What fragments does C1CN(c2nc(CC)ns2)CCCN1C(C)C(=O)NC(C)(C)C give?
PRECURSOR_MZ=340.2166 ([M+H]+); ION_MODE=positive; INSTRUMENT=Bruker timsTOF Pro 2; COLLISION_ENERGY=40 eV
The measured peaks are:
84.0808	55	C5H10N+
110.0969	13	C7H12N+
156.0594	24	C6H10N3S+
170.0753	98	C7H12N3S+
182.0751	38	C8H12N3S+
196.0911	27	C9H14N3S+
239.1332	100	C11H19N4S+
Collision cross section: 178.0
